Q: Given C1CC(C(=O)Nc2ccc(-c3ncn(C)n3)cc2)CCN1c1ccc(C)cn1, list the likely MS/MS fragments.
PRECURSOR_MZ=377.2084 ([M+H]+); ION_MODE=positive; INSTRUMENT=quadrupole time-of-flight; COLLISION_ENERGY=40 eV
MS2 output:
{121.0766, 100} C7H9N2+ | {203.1185, 61} C12H15N2O+ | {175.1235, 50} C11H15N2+ | {147.0922, 20} C9H11N2+ | {173.1082, 17} C11H13N2+ | {185.1080, 14} C12H13N2+ | {109.0766, 13} C6H9N2+ | {92.0499, 5} C6H6N+ | {159.0922, 3} C10H11N2+
